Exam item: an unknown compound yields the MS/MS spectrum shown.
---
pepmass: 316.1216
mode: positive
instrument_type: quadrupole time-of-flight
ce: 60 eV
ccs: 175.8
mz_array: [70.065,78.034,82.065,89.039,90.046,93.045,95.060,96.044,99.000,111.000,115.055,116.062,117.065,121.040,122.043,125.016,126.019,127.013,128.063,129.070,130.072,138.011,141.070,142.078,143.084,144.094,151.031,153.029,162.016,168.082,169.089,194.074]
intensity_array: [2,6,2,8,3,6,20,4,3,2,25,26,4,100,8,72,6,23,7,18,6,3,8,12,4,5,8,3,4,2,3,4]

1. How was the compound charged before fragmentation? [M+H]+
2. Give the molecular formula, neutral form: C17H18ClN3O
3. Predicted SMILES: O=C(Nc1ccncc1)N1CCCCC1c1cccc(Cl)c1
